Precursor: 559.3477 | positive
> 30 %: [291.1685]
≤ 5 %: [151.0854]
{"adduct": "[2M+Na]+", "formula": "C14H24N2O3", "fragments": "291.1685 C14H24N2NaO3+", "smiles": "CN1CCCN(C(=O)C(O)C2CCCCC2)CC1=O", "instrument": "Bruker timsTOF Pro 2", "collision_energy": "40 eV", "ccs": "234.1"}
